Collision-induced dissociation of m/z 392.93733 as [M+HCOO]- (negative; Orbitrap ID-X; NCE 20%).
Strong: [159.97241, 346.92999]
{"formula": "C13H8Cl4N2O", "precursor_ion": "C14H9Cl4N2O3-", "fragments": "159.97241 C6H4Cl2N-", "rdbe": "9", "class": "N-phenylureas", "smiles": "O=C(Nc1cc(Cl)cc(Cl)c1)Nc1cc(Cl)cc(Cl)c1", "name": "1,3-bis(3,5-dichlorophenyl)urea"}
